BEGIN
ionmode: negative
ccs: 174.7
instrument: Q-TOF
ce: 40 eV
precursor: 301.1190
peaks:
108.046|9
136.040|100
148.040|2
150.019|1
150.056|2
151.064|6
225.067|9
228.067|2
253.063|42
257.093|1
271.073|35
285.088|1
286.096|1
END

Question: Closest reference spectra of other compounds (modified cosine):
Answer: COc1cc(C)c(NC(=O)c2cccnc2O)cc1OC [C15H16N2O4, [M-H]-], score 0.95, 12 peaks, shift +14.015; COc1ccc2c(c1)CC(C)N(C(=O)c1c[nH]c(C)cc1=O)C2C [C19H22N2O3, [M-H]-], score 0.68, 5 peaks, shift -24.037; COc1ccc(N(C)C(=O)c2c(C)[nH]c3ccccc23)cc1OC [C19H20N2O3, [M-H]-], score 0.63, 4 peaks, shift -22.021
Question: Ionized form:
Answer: [M-H]-
Question: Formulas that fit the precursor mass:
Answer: C16H18N2O4 (-1.3 ppm), C8H19FN4O7 (+8.3 ppm), C10H20F2N2O6 (-8.8 ppm); 40 CHNOPSFCl formulas within 10 ppm
Question: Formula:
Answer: C16H18N2O4
Question: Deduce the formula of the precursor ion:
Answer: C16H17N2O4-
Question: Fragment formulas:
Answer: 271.073 C14H11N2O4-, 253.063 C14H9N2O3-, 225.067 C13H9N2O2-, 151.064 C8H9NO2-, 136.040 C7H6NO2-, 108.046 C6H6NO-
Question: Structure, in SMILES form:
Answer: COc1cc(C)c(NC(=O)c2ccc(C)[nH]c2=O)cc1OC
